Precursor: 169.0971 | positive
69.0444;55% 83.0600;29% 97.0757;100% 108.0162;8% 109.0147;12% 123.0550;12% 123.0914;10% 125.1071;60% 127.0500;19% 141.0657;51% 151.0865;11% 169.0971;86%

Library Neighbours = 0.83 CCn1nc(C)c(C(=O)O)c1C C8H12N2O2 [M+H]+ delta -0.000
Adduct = [M+H]+
Formula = C8H12N2O2
Fragments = 141.0657 C6H9N2O2+, 125.1071 C7H13N2+, 97.0757 C5H9N2+, 83.0600 C4H7N2+, 69.0444 C3H5N2+
Groups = carboxylic acid; pyrazole
Smiles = CCc1c(C(=O)O)cnn1CC
Instrument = Orbitrap ID-X
Collision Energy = NCE 30
